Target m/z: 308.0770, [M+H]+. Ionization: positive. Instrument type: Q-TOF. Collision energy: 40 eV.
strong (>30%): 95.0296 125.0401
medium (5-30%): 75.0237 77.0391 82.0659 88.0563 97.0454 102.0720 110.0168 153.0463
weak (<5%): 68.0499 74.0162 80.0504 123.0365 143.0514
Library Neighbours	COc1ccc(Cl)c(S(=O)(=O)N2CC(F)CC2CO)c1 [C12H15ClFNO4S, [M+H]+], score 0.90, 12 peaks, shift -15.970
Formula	C12H15F2NO4S
Precursor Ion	C12H16F2NO4S+
Groups	alcohol, methoxy, sulfonamide, benzene ring, pyrrolidine, aryl fluoride
Smiles	COc1cc(S(=O)(=O)N2CC(F)CC2CO)ccc1F
